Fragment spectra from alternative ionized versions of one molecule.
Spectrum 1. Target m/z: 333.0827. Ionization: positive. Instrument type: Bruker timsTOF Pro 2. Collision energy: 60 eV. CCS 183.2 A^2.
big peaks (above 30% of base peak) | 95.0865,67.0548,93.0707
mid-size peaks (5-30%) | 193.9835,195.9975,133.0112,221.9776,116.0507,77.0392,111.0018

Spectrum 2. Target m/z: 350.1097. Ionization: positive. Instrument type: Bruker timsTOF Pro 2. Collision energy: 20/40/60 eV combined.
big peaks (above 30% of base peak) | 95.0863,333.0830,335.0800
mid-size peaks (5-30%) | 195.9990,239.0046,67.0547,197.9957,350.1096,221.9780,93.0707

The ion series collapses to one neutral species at 349.1020 from 333.0827 as [M+H-NH3]+; 349.1024 from 350.1097 as [M+H]+.
Question: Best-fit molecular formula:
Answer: C17H20ClN3OS
Question: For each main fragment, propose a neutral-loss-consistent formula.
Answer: from the [M+H]+ precursor, 333.0830 C17H18ClN2OS+, 239.0046 C10H8ClN2OS+, 195.9990 C9H7ClNS+, 95.0863 C7H11+, 67.0547 C5H7+
Question: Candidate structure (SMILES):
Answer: c1(C(=O)NC2CCC(C)(N)CC2)cc(-c2ccc(Cl)cc2)ns1
